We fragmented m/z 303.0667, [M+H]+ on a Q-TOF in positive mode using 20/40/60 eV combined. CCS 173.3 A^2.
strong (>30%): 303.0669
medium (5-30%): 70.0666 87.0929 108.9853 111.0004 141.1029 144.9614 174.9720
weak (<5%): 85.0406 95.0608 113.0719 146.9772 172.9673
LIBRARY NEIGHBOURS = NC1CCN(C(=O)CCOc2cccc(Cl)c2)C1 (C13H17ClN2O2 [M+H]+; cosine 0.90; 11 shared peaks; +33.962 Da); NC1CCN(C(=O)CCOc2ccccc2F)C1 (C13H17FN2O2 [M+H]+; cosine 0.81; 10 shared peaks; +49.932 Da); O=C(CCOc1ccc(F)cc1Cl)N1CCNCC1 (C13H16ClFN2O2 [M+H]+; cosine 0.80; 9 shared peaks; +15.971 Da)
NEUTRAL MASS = 302.0589
CANDIDATE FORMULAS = C7H13F3N6S2 (-0.3 ppm), C13H16Cl2N2O2 (+1.8 ppm), C8H15FN2O7S (+3.4 ppm), C11H15Cl2F3N2 (+9.9 ppm); 66 CHNOPSFCl formulas within 10 ppm
FORMULA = C13H16Cl2N2O2
RDBE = 6
SMILES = NC1CCN(C(=O)CCOc2cc(Cl)cc(Cl)c2)C1
NAME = 1-(3-aminopyrrolidin-1-yl)-3-(3,5-dichlorophenoxy)propan-1-one
